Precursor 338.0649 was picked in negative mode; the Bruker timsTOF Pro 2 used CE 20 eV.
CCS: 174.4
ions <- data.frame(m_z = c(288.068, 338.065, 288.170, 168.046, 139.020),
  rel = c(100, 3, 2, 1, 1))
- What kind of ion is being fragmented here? [M-H]-
- what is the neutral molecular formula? C16H12F3NO4
- Structure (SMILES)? COC(=O)c1cc(NC(=O)c2ccccc2OC(F)F)ccc1F
